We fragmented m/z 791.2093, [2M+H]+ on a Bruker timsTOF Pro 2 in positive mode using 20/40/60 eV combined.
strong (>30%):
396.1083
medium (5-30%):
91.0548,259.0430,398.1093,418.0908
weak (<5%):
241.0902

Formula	C19H19F2NO4S
Fragments	91.0548 C7H7+
Groups	amide, sulfone, benzene ring
Smiles	O=C(c1cccc(S(=O)(=O)Cc2ccccc2)c1)N1CC(OCC(F)F)C1
